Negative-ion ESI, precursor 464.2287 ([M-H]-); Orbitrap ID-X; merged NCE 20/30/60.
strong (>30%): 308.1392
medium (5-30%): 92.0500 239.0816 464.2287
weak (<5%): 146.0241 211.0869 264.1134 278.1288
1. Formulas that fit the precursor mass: C18H33F6N5S (-0.2 ppm), C18H36N5O7P (+1.6 ppm), C25H31N5O4 (-3.5 ppm), C19H39Cl2F2N3O3 (+5.0 ppm); 64 CHNOPSFCl formulas within 5 ppm
2. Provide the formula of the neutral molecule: C25H31N5O4
3. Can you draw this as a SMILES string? O=C(NCCN1CCOCC1)Nc1ccc(C(=O)C=Cc2cccc(N3CCOCC3)n2)cc1
